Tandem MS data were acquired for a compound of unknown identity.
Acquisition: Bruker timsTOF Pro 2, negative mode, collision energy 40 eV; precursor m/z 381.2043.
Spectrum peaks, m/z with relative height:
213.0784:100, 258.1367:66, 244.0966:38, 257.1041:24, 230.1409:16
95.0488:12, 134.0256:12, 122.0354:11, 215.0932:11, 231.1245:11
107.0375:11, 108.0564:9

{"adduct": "[M-H]-", "formula": "C20H26N6O2", "smiles": "COc1ccccc1NC(=O)c1c(C)n[nH]c1NCc1ccnn1CC(C)C"}
